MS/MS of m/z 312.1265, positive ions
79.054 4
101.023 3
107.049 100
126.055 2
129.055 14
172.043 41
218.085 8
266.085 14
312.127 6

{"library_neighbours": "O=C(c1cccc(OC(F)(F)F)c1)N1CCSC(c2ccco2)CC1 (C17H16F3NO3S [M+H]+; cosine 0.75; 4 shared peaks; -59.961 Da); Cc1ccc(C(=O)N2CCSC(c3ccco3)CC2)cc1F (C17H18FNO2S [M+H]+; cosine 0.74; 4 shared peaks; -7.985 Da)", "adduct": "[M+H]+", "candidate_formulas": "C15H21NO4S (+0.3 ppm), C13H15F2N5O2 (-0.5 ppm), C8H18F5N5S (-3.5 ppm), C17H23Cl2N (-4.9 ppm); 19 CHNOPSFCl formulas within 5 ppm", "formula": "C15H21NO4S", "precursor_ion": "C15H22NO4S+", "neutral_losses": "C2H6O (ethanol) to 266.085", "smiles": "CCOC(=O)CCC(=O)N1CCSC(c2ccco2)CC1", "instrument": "Orbitrap ID-X", "collision_energy": "20% (normalized)"}
